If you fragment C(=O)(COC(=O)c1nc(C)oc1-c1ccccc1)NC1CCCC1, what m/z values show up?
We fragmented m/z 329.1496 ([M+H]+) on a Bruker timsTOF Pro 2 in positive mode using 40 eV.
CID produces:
[77.0387,9] (C6H5+)
[103.0545,18]
[105.0338,68]
[130.0657,74] (C9H8N+)
[158.0608,53] (C10H8NO+)
[186.0558,100] (C11H8NO2+)
CCS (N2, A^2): 183.0
